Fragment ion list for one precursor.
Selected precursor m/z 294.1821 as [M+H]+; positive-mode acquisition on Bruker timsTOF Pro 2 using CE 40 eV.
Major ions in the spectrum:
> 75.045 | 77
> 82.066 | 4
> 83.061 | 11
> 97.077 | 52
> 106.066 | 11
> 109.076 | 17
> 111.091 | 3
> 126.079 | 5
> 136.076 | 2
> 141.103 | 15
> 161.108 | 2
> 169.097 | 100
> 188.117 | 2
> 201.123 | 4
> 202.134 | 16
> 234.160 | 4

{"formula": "C15H23N3O3", "smiles": "COC(OC)C(=O)N1CCN(CCc2ccncc2)CC1"}
